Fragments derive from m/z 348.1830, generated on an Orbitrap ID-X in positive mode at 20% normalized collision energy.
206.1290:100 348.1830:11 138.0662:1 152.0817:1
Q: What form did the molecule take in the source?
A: [M+H]+
Q: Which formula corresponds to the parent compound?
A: C17H22FN5O2
Q: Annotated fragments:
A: 206.1290 C11H16N3O+
Q: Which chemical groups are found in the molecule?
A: methoxy; piperidine; pyrimidine; aryl fluoride
Q: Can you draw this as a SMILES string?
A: n1cnc(OCC2CCN(c3nccc(OC)n3)CC2)c(F)c1CC
